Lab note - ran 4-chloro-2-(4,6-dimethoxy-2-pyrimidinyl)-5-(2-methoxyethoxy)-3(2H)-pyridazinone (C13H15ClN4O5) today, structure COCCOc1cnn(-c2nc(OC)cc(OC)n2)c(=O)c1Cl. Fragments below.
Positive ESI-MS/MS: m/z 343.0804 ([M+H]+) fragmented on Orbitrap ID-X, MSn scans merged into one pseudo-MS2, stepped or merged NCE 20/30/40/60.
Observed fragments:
59.0490; 14 "C3H7O+"
83.0239; 13
139.0502; 19 "C6H7N2O2+"
157.0608; 16
186.0066; 13
253.0120; 51 "C9H6ClN4O3+"
285.0384; 100 "C10H10ClN4O4+"
343.0804; 39 "C13H16ClN4O5+"
